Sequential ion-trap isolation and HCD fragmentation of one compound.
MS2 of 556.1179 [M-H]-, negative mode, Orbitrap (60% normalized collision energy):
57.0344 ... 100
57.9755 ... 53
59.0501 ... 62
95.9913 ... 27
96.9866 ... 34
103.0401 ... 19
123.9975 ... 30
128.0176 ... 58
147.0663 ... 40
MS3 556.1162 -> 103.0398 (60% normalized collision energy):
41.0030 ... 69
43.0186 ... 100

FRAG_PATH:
C21H26N5O9S2- -(C17H19N5O6S2)-> C4H7O3-
Q: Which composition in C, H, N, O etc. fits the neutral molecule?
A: C21H27N5O9S2
Q: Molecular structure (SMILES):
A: COCC1=C(C(=O)OC(C)OC(=O)OC(C)C)N2C(=O)C(NC(=O)C(=NOC)c3csc(N)n3)C2SC1
Q: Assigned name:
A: cefpodoxime proxetil
